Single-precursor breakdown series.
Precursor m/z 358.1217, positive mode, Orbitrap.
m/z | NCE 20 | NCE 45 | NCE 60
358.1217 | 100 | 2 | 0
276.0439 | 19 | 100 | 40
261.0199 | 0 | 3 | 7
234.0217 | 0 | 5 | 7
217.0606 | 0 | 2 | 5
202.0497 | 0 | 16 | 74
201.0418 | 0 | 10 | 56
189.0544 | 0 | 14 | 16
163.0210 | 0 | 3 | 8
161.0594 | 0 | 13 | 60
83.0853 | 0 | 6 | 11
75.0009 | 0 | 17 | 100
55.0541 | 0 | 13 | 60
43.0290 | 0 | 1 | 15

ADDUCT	[M+H]+
FRAGMENTS	276.0439 C12H10N3O3S+; 83.0853 C6H11+; 55.0541 C4H7+
FORMULA	C18H19N3O3S
SMILES	COc1ccc2oc(=O)c(-c3nnc(NC4CCCCC4)s3)cc2c1
